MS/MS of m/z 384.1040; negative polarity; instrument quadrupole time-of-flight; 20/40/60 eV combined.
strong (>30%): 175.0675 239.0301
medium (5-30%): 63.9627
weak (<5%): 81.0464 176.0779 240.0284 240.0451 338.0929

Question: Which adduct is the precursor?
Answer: [M+HCOO]-
Question: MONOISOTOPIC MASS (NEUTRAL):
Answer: 339.1053
Question: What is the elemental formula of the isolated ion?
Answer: C16H19FN3O5S-
Question: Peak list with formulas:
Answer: 239.0301 C10H8FN2O2S-; 175.0675 C10H8FN2-; 63.9627 O2S-
Question: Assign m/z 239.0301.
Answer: C10H8FN2O2S-
Question: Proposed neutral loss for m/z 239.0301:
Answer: C6H11NO3
Question: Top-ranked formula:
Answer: C15H18FN3O3S
Question: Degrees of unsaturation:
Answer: 8
Question: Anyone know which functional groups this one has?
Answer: amide, sulfone, benzene ring, pyrazole, aryl fluoride
Question: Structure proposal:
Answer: CCNC(=O)CCS(=O)(=O)Cc1ccn(-c2cccc(F)c2)n1
